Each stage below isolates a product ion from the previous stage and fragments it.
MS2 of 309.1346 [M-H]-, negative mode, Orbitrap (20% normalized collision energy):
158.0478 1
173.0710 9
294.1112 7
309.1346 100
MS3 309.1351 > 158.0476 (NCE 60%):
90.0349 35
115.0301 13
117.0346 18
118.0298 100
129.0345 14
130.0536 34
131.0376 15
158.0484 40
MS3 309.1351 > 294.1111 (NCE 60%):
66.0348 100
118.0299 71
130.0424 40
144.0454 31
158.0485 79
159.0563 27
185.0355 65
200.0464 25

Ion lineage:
C17H17N4O2- -(C8H11N2O)-> C9H6N2O-
C17H17N4O2- -(CH3)-> C16H14N4O2-
- Which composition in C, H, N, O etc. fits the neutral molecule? C17H18N4O2
- Structure, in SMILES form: COc1ccc(-c2[nH]ncc2C(=O)NCCn2cccc2)cc1
